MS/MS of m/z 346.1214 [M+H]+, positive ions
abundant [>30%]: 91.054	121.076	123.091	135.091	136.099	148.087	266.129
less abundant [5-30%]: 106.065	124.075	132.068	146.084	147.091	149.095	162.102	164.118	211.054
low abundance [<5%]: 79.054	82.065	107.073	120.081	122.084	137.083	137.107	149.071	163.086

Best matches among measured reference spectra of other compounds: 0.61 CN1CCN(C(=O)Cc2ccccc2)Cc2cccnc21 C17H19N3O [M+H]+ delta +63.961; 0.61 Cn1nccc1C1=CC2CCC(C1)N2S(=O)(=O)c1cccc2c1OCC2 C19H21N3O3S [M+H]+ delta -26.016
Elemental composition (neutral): C17H19N3O3S
Product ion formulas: 266.129 C16H16N3O+; 147.091 C9H11N2+; 136.099 C8H12N2+; 135.091 C8H11N2+; 91.054 C7H7+
Annotation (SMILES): c1c(C)c(NC(=O)Cc2ccccc2)cc2c1N(C)S(=O)(=O)N2C
Instrument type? Orbitrap ID-X
Which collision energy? NCE 60%
